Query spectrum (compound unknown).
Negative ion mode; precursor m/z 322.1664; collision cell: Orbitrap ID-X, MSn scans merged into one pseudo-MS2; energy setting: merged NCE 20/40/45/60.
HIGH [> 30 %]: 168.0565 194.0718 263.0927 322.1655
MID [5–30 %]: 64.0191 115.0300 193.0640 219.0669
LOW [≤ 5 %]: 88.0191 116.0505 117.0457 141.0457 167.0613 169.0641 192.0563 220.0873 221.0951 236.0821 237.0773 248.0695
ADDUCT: [M-H]-
FORMULA: C18H21N5O
SMILES: CC(CN(C)C)NC(=O)c1cccc2[nH]c(-c3ccncc3)nc12
